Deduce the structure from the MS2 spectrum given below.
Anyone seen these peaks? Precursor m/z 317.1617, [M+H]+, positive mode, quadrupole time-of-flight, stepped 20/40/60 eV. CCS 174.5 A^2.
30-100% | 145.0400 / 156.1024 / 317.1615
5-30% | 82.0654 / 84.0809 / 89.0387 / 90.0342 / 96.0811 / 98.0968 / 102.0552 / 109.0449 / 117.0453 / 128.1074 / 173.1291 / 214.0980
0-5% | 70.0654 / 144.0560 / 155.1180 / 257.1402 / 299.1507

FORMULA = C16H20N4O3
SMILES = COCC(=O)N1CCC(NC(=O)c2n[nH]c3ccccc23)CC1
